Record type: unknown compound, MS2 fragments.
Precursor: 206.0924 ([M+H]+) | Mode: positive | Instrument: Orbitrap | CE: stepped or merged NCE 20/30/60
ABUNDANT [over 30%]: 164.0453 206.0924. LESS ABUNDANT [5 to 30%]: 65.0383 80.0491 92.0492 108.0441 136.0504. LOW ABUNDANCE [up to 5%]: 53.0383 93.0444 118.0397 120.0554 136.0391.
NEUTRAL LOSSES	C3H6 (propene) to 164.0453
FORMULA	C10H11N3O2
SMILES	CC(C)n1ncc2cc(C(=O)O)cnc21
